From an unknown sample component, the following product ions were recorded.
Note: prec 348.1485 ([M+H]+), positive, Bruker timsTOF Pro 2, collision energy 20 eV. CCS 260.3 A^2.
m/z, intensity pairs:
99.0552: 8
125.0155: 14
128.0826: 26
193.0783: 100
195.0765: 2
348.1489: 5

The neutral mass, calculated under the [M+H]+ assumption, is 348.1485 - 1.0073 = 347.1412 Da.
Taking C18H22ClN3O2 from the 65 candidates at 10 ppm (+3.4 ppm error, RDBE 9).
How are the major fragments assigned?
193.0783 C12H14Cl+, loss of C6H9N3O2
128.0826 C5H10N3O+, loss of C13H13ClO
125.0155 C7H6Cl+, loss of C11H17N3O2; chlorobenzyl
99.0552 C4H7N2O+, loss of C14H16ClNO
Substructures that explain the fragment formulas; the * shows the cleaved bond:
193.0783 *C1(c2ccc(Cl)cc2)CCCCC1
128.0826 *NCc1nnc(CC)o1
99.0552 *c1nnc(CC)o1
Verdict: CCc1nnc(CNC(=O)C2(c3ccc(Cl)cc3)CCCCC2)o1 (formula C18H22ClN3O2).
